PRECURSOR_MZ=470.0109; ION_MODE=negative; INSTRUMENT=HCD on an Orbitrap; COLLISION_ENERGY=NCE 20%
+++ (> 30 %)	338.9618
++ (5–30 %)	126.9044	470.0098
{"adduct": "[M]-", "formula": "C19H13IN5O2+", "precursor_ion": "C19H13IN5O2-", "fragments": "126.9044 I-", "diagnostic_ions": "126.9044 = iodide", "class": "Azoles / Tetrazoles", "smiles": "O=[N+]([O-])c1ccc(-[n+]2nc(-c3ccccc3)nn2-c2ccc(I)cc2)cc1", "name": "Iodonitrotetrazolium"}
